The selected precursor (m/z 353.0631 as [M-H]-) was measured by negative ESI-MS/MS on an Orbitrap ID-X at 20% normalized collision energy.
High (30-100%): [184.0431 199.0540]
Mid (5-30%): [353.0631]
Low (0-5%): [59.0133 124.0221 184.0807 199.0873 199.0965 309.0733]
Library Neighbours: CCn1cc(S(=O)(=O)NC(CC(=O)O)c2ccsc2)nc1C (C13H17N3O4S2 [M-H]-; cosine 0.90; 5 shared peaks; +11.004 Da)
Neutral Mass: 354.0708
Candidate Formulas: C15H18N2O4S2 (-1.2 ppm), C15H10N6O5 (-2.5 ppm), C12H19FN2O5S2 (-4.4 ppm); 68 CHNOPSFCl formulas within 5 ppm
Formula: C15H18N2O4S2
Smiles: N(C)(C)c1cccc(S(=O)(=O)NC(CC(=O)O)c2cccs2)c1
Name: 3-[3-(dimethylamino)benzenesulfonamido]-3-(thiophen-2-yl)propanoic acid
